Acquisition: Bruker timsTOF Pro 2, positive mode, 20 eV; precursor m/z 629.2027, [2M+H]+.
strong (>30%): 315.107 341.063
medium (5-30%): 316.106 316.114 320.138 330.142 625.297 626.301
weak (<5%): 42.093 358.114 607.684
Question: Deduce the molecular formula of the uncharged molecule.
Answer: C13H13F3N4O2
